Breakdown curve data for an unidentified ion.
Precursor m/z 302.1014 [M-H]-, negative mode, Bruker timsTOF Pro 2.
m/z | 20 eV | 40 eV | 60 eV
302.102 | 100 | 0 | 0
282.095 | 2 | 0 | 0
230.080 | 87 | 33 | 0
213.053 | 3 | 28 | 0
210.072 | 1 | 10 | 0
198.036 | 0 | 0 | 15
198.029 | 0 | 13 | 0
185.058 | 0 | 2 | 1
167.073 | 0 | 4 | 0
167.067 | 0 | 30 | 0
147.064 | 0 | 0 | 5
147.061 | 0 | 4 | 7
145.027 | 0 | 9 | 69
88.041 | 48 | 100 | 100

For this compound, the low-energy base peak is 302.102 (C14H15F3NO3-) and the high-energy base peak is 88.041 (C3H6NO2-).
fragments	230.080 C11H11F3NO-, 213.053 C11H8F3O-, 167.067 C10H9F2-, 145.027 C7H4F3-, 88.041 C3H6NO2-
formula	C14H16F3NO3
name	3-{3-[4-(trifluoromethyl)phenyl]butanamido}propanoic acid
smiles	CC(CC(=O)NCCC(=O)O)c1ccc(C(F)(F)F)cc1
